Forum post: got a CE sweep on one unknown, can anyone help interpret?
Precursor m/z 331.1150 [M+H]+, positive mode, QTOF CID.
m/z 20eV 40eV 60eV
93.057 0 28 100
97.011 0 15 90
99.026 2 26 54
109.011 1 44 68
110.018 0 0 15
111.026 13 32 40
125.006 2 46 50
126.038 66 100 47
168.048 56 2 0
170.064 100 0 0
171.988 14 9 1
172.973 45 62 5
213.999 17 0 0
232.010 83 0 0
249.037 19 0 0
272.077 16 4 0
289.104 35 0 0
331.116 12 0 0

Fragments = 289.104 C12H21N2O2S2+, 272.077 C12H18NO2S2+, 249.037 C8H13N2O3S2+, 232.010 C8H10NO3S2+, 213.999 C8H8NO2S2+, 172.973 C6H5O2S2+, 171.988 C6H6NOS2+, 170.064 C8H12NOS+
Formula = C14H22N2O3S2
Smiles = C1(CNS(=O)(=O)c2ccc(CCNC(C)=O)s2)CCCC1
Name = N-(2-{5-[(cyclopentylmethyl)sulfamoyl]thiophen-2-yl}ethyl)acetamide
